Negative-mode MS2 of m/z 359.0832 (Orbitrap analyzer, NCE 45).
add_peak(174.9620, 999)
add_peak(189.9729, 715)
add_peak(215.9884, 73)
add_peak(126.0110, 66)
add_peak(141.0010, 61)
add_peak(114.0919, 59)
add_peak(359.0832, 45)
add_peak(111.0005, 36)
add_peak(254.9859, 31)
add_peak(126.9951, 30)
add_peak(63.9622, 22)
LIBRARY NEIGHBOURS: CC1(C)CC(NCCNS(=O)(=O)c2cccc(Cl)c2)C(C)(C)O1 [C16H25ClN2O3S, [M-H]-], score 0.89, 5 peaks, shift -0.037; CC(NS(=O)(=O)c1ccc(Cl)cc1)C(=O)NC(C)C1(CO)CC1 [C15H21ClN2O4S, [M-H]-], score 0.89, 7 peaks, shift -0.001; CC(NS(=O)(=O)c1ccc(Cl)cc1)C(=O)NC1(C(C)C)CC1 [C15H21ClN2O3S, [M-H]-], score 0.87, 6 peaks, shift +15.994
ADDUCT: [M-H]-
CANDIDATE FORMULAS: C13H23ClF2N2OS2 (-1.0 ppm), C12H19ClF2N2O6 (+1.4 ppm), C15H21ClN2O4S (-1.6 ppm); 61 CHNOPSFCl formulas within 5 ppm
FORMULA: C15H21ClN2O4S
SMILES: CC(NS(=O)(=O)c1ccc(Cl)cc1)C(=O)NCC1(O)CCCC1
